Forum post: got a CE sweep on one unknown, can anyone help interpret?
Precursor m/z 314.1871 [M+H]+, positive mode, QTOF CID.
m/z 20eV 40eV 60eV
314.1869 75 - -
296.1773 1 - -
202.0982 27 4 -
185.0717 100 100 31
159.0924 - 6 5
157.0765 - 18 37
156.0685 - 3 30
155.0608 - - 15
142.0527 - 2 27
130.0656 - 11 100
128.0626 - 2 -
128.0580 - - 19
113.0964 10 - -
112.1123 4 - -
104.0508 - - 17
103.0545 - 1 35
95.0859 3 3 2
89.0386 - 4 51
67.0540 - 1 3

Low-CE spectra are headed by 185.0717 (C11H9N2O+); high-CE spectra are headed by 130.0656 (C9H8N+).
Formula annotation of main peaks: 202.0982 C11H12N3O+, 185.0717 C11H9N2O+, 157.0765 C10H9N2+, 156.0685 C10H8N2+, 155.0608 C10H7N2+, 142.0527 C9H6N2+, 130.0656 C9H8N+, 104.0508 C7H6N+. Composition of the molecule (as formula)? C18H23N3O2. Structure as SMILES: Cc1cc(C(=O)NCC2(C)CCCCO2)ccc1-n1cccn1.
